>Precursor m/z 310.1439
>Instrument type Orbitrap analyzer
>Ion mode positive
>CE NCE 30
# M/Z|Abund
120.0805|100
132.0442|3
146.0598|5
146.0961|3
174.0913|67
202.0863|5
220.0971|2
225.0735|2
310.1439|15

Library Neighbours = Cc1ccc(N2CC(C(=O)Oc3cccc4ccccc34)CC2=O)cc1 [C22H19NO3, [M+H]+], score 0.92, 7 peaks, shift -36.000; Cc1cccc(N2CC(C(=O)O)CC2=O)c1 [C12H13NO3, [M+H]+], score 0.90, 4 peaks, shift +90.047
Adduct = [M+H]+
Neutral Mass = 309.1365
Candidate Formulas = C10H21FN5O3P (+0.1 ppm), C19H19NO3 (+0.4 ppm), C14H22F3NOS (-2.6 ppm), C14H20ClN5O (+3.2 ppm); 17 CHNOPSFCl formulas within 5 ppm
Formula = C19H19NO3
Precursor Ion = C19H20NO3+
Smiles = Cc1ccc(OC(=O)C2CC(=O)N(c3ccc(C)cc3)C2)cc1
